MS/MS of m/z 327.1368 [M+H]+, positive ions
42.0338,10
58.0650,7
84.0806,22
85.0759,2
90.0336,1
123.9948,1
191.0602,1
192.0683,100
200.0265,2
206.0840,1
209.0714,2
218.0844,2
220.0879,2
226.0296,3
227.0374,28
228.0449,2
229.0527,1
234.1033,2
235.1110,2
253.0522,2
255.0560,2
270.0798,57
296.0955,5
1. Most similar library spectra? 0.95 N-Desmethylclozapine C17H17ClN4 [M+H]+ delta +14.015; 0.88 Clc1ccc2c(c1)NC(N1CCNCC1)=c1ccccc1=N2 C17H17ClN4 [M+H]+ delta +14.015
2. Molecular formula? C18H19ClN4
3. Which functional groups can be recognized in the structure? tertiary amine, aniline nitrogen, benzene ring, piperazine, aryl chloride
4. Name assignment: clozapine
5. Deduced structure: CN1CCN(C2=Nc3cc(Cl)ccc3Nc3ccccc32)CC1
6. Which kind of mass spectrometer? Orbitrap ID-X
7. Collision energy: NCE 60%
